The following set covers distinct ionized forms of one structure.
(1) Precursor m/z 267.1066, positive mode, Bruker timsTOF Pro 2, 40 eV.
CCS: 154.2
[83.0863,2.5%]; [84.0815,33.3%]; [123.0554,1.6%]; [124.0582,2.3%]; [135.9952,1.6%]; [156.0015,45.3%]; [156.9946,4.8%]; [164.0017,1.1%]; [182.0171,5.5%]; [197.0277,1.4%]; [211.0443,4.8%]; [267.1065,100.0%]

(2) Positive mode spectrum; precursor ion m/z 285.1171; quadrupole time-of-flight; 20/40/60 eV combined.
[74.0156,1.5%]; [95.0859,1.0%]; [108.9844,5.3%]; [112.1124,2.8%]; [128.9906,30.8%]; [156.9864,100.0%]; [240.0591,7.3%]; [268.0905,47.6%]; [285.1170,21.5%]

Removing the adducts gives 284.1099 from 267.1066 as [M+H-H2O]+; 284.1098 from 285.1171 as [M+H]+.
1. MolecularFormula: C14H18ClFN2O
2. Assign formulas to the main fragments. from the [M+H]+ precursor, 268.0905 C14H16ClFNO+, 240.0591 C12H12ClFNO+, 156.9864 C7H3ClFO+, 128.9906 C6H3ClF+, 108.9844 C6H2Cl+
3. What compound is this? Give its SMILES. NCCC1CCCCN1C(=O)c1cccc(F)c1Cl
